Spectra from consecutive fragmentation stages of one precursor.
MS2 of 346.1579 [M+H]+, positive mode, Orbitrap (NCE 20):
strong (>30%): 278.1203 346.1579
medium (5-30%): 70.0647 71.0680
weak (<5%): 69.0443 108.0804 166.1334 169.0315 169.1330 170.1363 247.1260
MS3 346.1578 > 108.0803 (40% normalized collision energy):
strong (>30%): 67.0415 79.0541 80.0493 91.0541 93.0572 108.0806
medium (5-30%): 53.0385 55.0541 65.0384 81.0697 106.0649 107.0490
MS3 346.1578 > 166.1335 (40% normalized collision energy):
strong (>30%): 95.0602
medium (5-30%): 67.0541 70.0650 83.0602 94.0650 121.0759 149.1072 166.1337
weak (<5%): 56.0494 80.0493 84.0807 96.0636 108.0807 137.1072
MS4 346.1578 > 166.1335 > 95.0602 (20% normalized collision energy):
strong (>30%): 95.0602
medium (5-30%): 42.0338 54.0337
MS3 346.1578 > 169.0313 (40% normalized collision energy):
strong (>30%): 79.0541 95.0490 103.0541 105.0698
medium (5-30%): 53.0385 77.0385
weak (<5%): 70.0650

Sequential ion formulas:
C18H24N3O2S+ -(C11H14N2O2S)-> C7H10N+
C18H24N3O2S+ -(C10H15N3)-> C8H9O2S+
FORMULA: C18H23N3O2S
SMILES: Cc1ccc(S(=O)(=O)N2C3CCC2CC(n2ccnc2)C3)c(C)c1
